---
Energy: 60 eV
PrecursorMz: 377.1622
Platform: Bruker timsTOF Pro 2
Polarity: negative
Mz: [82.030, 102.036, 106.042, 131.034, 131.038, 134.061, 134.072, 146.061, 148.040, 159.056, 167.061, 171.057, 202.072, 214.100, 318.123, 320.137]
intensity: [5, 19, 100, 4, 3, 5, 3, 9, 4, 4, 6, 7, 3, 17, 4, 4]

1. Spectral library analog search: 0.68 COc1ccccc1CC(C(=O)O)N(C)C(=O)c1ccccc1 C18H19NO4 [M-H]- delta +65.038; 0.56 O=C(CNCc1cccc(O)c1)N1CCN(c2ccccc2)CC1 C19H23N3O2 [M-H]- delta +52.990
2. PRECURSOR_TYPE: [M-H]-
3. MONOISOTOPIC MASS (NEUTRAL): 378.1692
4. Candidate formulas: C21H22N4O3 (+0.8 ppm), C16H25F3N4OS (-1.7 ppm), C16H31ClF3O2P (-2.0 ppm), C20H27ClN2O3 (-4.1 ppm), C19H29F3S2 (+8.5 ppm); 86 CHNOPSFCl formulas within 10 ppm
5. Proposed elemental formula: C21H22N4O3
6. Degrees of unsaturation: 13
7. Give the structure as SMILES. c1(C(=O)N2CCN(Cc3cccc(O)c3)CC2)cccc(-c2nnc(C)o2)c1
